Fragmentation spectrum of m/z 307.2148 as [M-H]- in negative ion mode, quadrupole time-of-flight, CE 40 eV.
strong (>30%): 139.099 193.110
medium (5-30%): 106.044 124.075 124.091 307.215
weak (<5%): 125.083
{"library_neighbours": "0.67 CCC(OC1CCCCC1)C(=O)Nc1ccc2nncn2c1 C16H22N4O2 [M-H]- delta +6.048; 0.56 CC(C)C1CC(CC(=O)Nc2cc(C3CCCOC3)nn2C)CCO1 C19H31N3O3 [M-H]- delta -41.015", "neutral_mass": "308.2212", "formula": "C16H28N4O2", "fragments": "193.110 C9H13N4O-; 139.099 C6H11N4-; 125.083 C5H9N4-; 124.075 C7H10NO-", "rdbe": "5", "smiles": "CC(OC1CCCCCC1)C(=O)Nc1nc(C(C)C)nn1C"}
